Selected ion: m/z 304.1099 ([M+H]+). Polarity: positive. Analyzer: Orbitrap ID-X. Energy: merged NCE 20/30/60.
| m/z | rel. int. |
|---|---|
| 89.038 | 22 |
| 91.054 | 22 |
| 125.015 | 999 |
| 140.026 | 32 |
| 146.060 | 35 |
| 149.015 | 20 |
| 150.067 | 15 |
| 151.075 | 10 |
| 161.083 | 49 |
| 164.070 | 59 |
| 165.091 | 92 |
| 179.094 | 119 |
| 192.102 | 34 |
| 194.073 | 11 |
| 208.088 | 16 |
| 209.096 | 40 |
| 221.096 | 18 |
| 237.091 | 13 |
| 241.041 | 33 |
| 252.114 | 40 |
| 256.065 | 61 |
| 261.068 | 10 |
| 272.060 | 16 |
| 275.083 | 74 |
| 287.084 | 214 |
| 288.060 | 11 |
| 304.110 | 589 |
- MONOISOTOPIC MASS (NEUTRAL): 303.1026
- Candidate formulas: C17H18ClNO2 (+0.1 ppm), C12H15F2N3O4 (-1.4 ppm), C11H18F4NO2P (+4.9 ppm); 20 CHNOPSFCl formulas within 5 ppm
- Chemical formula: C17H18ClNO2
- Signature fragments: 125.015 = chlorobenzyl
- double_bond_equivalents: 9
- Molecular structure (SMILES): c1c(OC)c(OC)cc2c1C(c1ccc(Cl)cc1)NCC2
